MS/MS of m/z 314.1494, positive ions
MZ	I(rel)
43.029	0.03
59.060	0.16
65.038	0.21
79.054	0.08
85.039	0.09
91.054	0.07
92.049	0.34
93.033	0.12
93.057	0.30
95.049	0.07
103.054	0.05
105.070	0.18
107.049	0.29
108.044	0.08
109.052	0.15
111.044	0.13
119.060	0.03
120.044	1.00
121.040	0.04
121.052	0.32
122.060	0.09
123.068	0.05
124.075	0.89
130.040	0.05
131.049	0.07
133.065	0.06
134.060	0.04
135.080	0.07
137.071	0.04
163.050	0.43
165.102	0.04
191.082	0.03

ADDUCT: [M+H]+
NEUTRAL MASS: 313.1426
CANDIDATE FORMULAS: C17H19N3O3 (-1.7 ppm), C12H28ClN3S2 (+2.6 ppm), C10H16FN9O2 (+3.3 ppm), C12H22F3N3OS (-4.6 ppm), C11H25Cl2N5O (-4.8 ppm); 18 CHNOPSFCl formulas within 5 ppm
FORMULA: C17H19N3O3
RDBE: 10
SMILES: CCOc1ccccc1C=NNC(=O)Nc1ccc(OC)cc1
INSTRUMENT: Orbitrap ID-X
COLLISION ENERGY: NCE 60
